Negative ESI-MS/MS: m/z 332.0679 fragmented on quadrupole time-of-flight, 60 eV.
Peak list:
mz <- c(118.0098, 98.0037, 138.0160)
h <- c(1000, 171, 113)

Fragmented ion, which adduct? [M-H]-. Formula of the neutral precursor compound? C16H13F2N3OS. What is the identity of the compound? 4-cyano-2,6-difluoro-N-[1-(1,3-thiazol-2-yl)cyclopentyl]benzamide. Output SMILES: N#Cc1cc(F)c(C(=O)NC2(c3nccs3)CCCC2)c(F)c1.
